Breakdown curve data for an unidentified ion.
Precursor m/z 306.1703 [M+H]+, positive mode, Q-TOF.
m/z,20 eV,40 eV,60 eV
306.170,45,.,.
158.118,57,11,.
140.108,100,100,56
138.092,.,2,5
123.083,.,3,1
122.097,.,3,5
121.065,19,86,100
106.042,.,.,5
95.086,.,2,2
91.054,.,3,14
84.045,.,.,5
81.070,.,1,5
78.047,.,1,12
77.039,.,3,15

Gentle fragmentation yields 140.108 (C8H14NO+) as the main ion, while stronger fragmentation makes 121.065 (C8H9O+) the main ion.
Assign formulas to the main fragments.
158.118 C8H16NO2+; 140.108 C8H14NO+; 121.065 C8H9O+; 91.054 C7H7+; 78.047 C6H6+; 77.039 C6H5+
Give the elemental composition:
C17H23NO4
What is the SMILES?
COc1ccc(CC(=O)N2CCCCC2CCC(=O)O)cc1
